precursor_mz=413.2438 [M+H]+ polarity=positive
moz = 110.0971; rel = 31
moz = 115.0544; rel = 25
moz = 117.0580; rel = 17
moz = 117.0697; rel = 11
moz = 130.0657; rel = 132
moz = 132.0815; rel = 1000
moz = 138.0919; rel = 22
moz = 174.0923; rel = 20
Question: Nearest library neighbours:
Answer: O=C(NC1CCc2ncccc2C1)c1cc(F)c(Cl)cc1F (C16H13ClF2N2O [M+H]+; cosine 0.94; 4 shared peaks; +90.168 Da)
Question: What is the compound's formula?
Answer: C24H32N2O4
Question: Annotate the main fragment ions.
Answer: 132.0815 C9H10N+; 130.0657 C9H8N+; 110.0971 C7H12N+
Question: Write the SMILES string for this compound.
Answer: CC(=O)N1Cc2ccccc2CC1C(=O)N1CC2CCCC2(C(=O)OC(C)(C)C)C1
Question: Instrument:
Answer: Bruker timsTOF Pro 2
Question: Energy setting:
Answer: 60 eV
Question: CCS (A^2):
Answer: 202.5
